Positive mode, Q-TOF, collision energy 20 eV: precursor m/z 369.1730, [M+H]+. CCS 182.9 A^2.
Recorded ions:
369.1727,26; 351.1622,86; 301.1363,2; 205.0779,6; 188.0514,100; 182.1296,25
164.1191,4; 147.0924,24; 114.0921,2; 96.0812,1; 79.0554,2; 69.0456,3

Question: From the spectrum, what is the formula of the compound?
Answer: C20H21FN4O2
Question: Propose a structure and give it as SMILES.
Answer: O=C(NC1CC(Cn2cccn2)CC1O)c1c[nH]cc1-c1ccccc1F
